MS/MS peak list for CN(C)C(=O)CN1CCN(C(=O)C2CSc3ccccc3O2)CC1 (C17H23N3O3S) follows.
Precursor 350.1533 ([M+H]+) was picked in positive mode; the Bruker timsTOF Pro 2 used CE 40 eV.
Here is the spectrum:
153.1031; 100 (C8H13N2O+) | 151.0222; 42 (C8H7OS+) | 277.1008; 39 (C14H17N2O2S+) | 99.0924; 23 (C5H11N2+) | 98.0608; 15 (C5H8NO+) | 124.0761; 9 (C7H10NO+) | 123.0271; 8 (C7H7S+) | 279.0988; 3 | 125.1077; 3 (C7H13N2+) | 222.0586; 3 (C11H12NO2S+)
CCS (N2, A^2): 183.8
